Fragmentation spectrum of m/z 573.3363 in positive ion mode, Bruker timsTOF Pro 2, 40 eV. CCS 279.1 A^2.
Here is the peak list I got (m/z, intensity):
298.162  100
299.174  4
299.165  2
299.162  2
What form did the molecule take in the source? [2M+Na]+
What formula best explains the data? C14H21N5O
Assign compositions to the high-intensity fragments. 298.162 C14H21N5NaO+
